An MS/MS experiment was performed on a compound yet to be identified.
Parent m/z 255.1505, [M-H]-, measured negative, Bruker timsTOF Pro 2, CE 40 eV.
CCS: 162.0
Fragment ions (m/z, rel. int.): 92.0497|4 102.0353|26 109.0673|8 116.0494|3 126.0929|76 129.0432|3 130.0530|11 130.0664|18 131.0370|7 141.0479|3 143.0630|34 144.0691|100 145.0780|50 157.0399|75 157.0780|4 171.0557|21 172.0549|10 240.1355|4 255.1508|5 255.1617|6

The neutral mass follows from [M-H]- as 255.1505 + 1.0073 = 256.1578 Da.
Candidates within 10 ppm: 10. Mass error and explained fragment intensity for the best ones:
C16H20N2O +0.8 ppm, 96%
C13H21FN2O2 -3.6 ppm, 40%
C9H17FN8 +6.9 ppm, 69%
Anyone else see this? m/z 109.0673 fits C7H9O- from C16H20N2O but nothing from C9H17FN8.
Note: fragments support C16H20N2O best. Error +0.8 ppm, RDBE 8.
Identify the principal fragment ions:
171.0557 C10H7N2O-, loss of C6H12
157.0399 C9H5N2O-, loss of C7H14
145.0780 C9H9N2-, loss of C7H10O
144.0691 C9H8N2-, loss of C7H11O
143.0630 C9H7N2-, loss of C7H12O
130.0664 C9H8N-, loss of C7H11NO
126.0929 C7H12NO-, loss of C9H7N
Structural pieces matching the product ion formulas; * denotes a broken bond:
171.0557 *C(=O)Nc1c(C)[nH]c2ccccc12
157.0399 *C(=O)Nc1c(*)[nH]c2ccccc12
145.0780 *Nc1c(C)[nH]c2ccccc12
144.0691 *Nc1c(C)[nH]c2ccccc12
ID: C=CC(C)(C)CC(=O)Nc1c(C)[nH]c2ccccc12  FORMULA: C16H20N2O
